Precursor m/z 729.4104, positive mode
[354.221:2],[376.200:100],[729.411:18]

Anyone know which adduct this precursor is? [2M+Na]+
Q: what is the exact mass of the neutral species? 353.2103
Anyone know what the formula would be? C21H27N3O2
Annotated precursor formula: C42H54N6NaO4+
Write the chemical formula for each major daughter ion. 376.200 C21H27N3NaO2+
RDB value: 10
Instrument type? Bruker timsTOF Pro 2
Which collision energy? 20 eV
CCS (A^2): 269.6
